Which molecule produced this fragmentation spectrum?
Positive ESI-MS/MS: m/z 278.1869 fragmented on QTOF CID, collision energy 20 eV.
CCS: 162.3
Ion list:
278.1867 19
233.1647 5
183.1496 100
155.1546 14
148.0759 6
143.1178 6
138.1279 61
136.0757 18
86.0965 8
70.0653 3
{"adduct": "[M+H]+", "formula": "C15H23N3O2", "smiles": "CCCCC(C(N)=O)N1CCC(Oc2ccccn2)C1", "name": "2-[3-(pyridin-2-yloxy)pyrrolidin-1-yl]hexanamide"}
